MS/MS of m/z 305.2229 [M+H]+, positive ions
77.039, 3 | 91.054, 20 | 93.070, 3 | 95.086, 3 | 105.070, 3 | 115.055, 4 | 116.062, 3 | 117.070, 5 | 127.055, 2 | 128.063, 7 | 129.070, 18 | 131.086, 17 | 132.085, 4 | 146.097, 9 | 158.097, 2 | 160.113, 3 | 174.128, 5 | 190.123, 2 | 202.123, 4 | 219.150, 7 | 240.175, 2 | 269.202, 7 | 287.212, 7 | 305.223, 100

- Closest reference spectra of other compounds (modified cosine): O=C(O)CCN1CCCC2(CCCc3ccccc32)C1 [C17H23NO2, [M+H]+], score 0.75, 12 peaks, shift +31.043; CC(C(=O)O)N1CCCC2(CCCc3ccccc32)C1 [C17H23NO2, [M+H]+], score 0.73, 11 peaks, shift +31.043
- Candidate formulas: C18H28N2O2 (+1.8 ppm), C16H33O3P (-3.6 ppm), C15H32N2O2S (-9.3 ppm); 9 CHNOPSFCl formulas within 10 ppm
- Formula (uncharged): C18H28N2O2
- Precursor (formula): C18H29N2O2+
- Annotate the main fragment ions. 287.212 C18H27N2O+, 269.202 C18H25N2+, 219.150 C13H19N2O+, 146.097 C10H12N+, 131.086 C10H11+, 129.070 C10H9+, 128.063 C10H8+, 91.054 C7H7+
- Assigned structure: NCC1CN(CC(O)CC2(O)CCC2)CC1c1ccccc1
- Instrument: Bruker timsTOF Pro 2
- Energy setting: 20/40/60 eV combined
- Collision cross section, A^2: 179.3
